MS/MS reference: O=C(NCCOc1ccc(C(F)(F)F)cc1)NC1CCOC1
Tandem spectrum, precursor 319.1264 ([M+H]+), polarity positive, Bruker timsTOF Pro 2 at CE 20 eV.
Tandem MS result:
319.1267:100[C14H18F3N2O3+] 88.0762:68[C4H10NO+] 206.0788:59[C9H11F3NO+] 157.0974:6[C7H13N2O2+] 71.0496:4[C4H7O+]
Ion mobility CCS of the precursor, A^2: 172.9
